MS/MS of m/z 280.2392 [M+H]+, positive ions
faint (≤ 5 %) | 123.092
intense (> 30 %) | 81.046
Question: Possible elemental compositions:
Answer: C13H30FN3O2 (-1.0 ppm), C16H29N3O (+3.1 ppm), C9H26FN9 (+8.6 ppm)
Question: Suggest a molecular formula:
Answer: C16H29N3O
Question: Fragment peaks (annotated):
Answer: 81.046 C4H5N2+
Question: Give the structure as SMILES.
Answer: CC(C)n1cc(CNCC2CCOC2C(C)(C)C)cn1
Question: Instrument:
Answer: Bruker timsTOF Pro 2
Question: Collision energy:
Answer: 60 eV
Question: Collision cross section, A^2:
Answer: 173.3
